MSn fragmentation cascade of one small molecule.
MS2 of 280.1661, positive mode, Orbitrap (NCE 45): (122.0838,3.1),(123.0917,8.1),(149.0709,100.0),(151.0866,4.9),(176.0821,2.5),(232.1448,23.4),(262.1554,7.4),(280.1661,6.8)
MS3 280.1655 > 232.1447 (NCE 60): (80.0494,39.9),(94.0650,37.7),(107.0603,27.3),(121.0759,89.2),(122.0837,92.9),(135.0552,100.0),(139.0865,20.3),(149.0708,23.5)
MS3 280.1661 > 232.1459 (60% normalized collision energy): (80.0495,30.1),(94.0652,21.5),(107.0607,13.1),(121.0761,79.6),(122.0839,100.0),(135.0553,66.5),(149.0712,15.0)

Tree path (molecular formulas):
C14H22N3O3+ -(CH4O2)-> C13H18N3O+
C14H22N3O3+ -(CH4O2)-> C13H18N3O+
Anyone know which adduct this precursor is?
[M+H]+
From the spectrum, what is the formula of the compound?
C14H21N3O3
Propose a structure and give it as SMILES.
CN(C)c1ccc(C(=O)NCC2(O)CCOCC2)cn1
